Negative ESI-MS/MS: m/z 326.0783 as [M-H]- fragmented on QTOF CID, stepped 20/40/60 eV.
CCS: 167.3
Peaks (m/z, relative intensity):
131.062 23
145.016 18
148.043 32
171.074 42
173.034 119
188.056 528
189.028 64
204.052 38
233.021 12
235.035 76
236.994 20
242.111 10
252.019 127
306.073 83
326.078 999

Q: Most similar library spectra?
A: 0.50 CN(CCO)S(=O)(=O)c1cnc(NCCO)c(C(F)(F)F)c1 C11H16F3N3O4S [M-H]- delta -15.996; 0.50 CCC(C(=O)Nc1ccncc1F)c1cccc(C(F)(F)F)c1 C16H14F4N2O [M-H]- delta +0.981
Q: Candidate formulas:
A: C11H16F3N3O3S (-2.7 ppm), C13H20ClF2NO2S (-4.8 ppm), C15H18ClNO5 (-5.4 ppm), C14H12F3N3O3 (+7.6 ppm), C11H19FNO7P (-8.4 ppm); 69 CHNOPSFCl formulas within 10 ppm
Q: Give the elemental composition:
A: C11H16F3N3O3S
Q: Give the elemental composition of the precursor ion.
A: C11H15F3N3O3S-
Q: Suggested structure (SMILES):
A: CCNc1ncc(S(=O)(=O)N(C)CCO)cc1C(F)(F)F
